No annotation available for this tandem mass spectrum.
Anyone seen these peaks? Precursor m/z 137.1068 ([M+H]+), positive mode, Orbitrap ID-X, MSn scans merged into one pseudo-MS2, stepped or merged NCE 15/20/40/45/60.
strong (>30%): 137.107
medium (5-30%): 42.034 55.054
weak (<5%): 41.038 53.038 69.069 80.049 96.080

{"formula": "C8H12N2", "smiles": "Cc1nc(C)c(C)nc1C", "name": "2,3,5,6-Tetramethylpyrazine"}
